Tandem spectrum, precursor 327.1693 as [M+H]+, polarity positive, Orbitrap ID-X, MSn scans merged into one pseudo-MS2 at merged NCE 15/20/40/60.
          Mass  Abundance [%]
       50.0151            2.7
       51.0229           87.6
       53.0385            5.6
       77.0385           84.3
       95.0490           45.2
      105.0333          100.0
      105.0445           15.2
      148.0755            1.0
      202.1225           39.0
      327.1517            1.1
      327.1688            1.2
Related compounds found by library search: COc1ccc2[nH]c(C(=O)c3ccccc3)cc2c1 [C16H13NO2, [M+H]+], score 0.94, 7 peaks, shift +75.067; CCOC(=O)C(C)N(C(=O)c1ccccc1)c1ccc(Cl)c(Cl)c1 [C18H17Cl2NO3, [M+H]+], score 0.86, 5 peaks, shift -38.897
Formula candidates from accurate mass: C19H25ClF2 (+2.3 ppm), C19H22N2O3 (-3.1 ppm), C17H21F3N2O (+4.4 ppm); 18 CHNOPSFCl formulas within 5 ppm
Neutral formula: C19H22N2O3
Annotated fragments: 202.1225 C13H16NO+; 105.0333 C7H5O+; 95.0490 C6H7O+; 77.0385 C6H5+; 51.0229 C4H3+
How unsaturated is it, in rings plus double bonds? 10
Inferred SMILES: COc1cccc(OCC2CCCN(C(=O)c3ccccc3)C2)n1
